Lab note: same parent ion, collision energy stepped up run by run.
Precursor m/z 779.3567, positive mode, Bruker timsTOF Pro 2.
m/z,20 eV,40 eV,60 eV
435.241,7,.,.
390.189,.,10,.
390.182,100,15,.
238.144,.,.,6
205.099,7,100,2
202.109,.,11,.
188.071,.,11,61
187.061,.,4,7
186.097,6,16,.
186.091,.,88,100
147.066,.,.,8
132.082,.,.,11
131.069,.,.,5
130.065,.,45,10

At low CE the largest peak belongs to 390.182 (C23H24N3O3+); by high CE, 186.091 (C12H12NO+) is largest.
{"adduct": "[2M+H]+", "formula": "C23H23N3O3", "class": "Organic acids and derivatives / Carboxylic acids and derivatives", "smiles": "O=C(CCCc1c[nH]c2ccccc12)NC(Cc1c[nH]c2ccccc12)C(=O)O"}
